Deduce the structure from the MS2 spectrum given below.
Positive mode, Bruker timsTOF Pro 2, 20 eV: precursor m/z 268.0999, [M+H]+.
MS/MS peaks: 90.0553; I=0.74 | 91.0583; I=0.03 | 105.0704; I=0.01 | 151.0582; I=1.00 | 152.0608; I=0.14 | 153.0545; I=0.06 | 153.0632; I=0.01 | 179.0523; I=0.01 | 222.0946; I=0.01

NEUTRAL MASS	267.0929
FRAGMENTS	151.0582 C9H11S+, 90.0553 C3H8NO2+
FORMULA	C13H17NO3S
RDBE	6
SMILES	Cc1ccc(SCC(=O)NC(C)C(=O)O)c(C)c1
